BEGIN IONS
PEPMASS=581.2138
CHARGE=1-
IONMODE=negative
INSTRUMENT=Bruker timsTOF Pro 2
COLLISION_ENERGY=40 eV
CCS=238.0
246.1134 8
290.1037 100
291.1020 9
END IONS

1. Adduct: [2M-H]-
2. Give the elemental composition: C15H17NO5
3. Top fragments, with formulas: 290.1037 C15H16NO5-; 246.1134 C14H16NO3-
4. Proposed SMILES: CC1(C(=O)Nc2ccc(O)c(C(=O)O)c2)CC2CCC1O2
